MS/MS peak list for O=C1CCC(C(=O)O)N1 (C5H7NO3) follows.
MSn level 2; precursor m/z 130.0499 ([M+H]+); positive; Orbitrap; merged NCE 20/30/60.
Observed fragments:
strong (>30%): 84.0439
medium (5-30%): 41.0384 56.0492 130.0494
weak (<5%): 42.0336 96.0089
